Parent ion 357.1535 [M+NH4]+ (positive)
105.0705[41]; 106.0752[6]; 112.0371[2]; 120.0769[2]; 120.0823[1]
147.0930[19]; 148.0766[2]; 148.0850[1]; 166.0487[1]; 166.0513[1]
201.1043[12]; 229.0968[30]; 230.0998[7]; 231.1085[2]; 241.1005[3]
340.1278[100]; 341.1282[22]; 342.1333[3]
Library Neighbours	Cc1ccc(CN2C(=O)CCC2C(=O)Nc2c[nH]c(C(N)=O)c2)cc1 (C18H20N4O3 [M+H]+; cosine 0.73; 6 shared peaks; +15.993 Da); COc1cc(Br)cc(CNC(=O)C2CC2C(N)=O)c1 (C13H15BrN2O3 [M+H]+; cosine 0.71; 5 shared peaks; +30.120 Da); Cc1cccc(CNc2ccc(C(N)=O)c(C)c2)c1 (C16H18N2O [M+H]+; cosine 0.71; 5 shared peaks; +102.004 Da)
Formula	C16H16F3N3O2
Fragments	340.1278 C16H17F3N3O2+, 229.0968 C13H13N2O2+
Neutral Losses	H3N (ammonia from the adduct) to 340.1278
Smiles	Cc1ccc(Cc2noc(C3CC(=O)N(CC(F)(F)F)C3)n2)cc1
Instrument	Bruker timsTOF Pro 2
Collision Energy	20 eV
Ccs	172.3
